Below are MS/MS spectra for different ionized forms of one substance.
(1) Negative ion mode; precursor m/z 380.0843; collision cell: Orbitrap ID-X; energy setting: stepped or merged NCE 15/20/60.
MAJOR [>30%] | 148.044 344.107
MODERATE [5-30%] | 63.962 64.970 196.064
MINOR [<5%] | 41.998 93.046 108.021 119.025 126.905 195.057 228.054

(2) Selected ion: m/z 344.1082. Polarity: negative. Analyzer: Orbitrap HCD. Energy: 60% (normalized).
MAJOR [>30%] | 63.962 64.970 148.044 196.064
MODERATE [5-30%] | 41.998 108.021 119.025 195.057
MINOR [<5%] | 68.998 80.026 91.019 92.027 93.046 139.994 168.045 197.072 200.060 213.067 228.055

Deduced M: 345.1149 from 380.0843 as [M+Cl]-; 345.1155 from 344.1082 as [M-H]-.
What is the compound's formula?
C17H19N3O3S
Annotate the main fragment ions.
from the [M-H]- precursor, 196.064 C12H8N2O-; 148.044 C5H10NO2S-; 119.025 C6H3N2O-; 64.970 HO2S-; 63.962 O2S-
SMILES:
O=C(Nc1cccnc1)c1cccc(S(=O)(=O)N2CCCCC2)c1
